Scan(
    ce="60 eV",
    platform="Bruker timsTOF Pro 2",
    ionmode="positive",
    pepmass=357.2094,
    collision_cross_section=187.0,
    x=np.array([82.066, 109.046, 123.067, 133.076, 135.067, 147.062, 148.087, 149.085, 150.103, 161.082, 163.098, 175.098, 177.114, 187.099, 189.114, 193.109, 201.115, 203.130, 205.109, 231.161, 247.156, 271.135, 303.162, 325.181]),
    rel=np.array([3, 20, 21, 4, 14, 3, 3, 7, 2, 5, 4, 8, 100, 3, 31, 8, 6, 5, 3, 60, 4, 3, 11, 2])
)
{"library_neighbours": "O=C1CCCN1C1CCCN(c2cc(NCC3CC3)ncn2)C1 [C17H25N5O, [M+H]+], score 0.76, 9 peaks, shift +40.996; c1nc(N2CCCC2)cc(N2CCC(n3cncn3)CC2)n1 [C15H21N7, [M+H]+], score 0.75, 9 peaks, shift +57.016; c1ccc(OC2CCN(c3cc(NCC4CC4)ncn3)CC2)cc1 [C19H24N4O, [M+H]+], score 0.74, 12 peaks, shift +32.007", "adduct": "[M+H]+", "candidate_formulas": "C20H25FN4O (+2.5 ppm), C12H29FN6O3S (+4.3 ppm), C17H35ClFO2P (-7.3 ppm), C22H28O4 (+9.4 ppm); 43 CHNOPSFCl formulas within 10 ppm", "formula": "C20H25FN4O", "fragments": "303.162 C16H20FN4O+; 247.156 C13H19N4O+; 193.109 C9H13N4O+; 177.114 C9H13N4+; 175.098 C9H11N4+; 161.082 C8H9N4+; 123.067 C5H7N4+; 109.046 C7H6F+", "groups": "alcohol; benzene ring; pyrrolidine; pyrimidine; aryl fluoride", "smiles": "OCC1(Cc2ccc(F)cc2)CCN(c2cc(NCC3CC3)ncn2)C1"}
